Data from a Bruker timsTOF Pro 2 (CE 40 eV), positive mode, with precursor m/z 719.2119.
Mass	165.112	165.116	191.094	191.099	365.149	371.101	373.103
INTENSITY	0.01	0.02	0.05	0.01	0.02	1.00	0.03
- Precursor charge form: [2M+Na]+
- Write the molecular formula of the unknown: C20H16N2O4
- Ion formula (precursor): C40H32N4NaO8+
- Key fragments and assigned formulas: 371.101 C20H16N2NaO4+
- Index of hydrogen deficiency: 14
- Can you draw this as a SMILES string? O=C(Cc1c[nH]c2ccccc12)NCc1c(C(=O)O)oc2ccccc12
- Can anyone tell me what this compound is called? 3-{[2-(1H-indol-3-yl)acetamido]methyl}-1-benzofuran-2-carboxylic acid
